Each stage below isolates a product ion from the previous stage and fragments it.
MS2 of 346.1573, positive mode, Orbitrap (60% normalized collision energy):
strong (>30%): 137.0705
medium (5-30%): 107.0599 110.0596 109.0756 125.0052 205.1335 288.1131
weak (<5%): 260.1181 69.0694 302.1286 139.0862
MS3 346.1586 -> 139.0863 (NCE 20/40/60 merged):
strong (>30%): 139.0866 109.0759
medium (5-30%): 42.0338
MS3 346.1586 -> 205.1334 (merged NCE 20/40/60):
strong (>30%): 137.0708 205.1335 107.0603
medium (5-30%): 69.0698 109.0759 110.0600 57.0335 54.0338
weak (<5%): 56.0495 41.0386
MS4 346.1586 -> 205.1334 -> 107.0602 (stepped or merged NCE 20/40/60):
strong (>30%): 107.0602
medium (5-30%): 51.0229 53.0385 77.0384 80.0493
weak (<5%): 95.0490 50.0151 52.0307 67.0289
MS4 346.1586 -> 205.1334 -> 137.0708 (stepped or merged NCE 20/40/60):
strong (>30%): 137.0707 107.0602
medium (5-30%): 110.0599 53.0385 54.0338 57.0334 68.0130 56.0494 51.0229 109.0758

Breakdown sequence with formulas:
C18H24N3O2S+ -(C11H13NOS)-> C7H11N2O+
C18H24N3O2S+ -(C6H7NOS)-> C12H17N2O+ -(C6H10O)-> C6H7N2+
C18H24N3O2S+ -(C6H7NOS)-> C12H17N2O+ -(C5H8)-> C7H9N2O+
1. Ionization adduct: [M+H]+
2. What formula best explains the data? C18H23N3O2S
3. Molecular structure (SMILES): Cc1csc(C(=O)NCc2nn(C3CCCC3)c3c2COCC3)c1
